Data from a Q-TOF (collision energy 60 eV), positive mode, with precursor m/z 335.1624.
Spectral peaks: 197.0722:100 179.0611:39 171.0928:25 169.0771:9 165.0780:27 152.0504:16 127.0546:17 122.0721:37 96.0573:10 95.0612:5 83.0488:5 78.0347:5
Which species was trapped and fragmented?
[M+H]+
Suggest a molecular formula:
C18H18N6O
Groups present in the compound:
urea, benzene ring, pyridine
Give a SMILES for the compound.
c1cccc(NC(=O)NC2CCc3ncnn3C2)c1-c1ccncc1
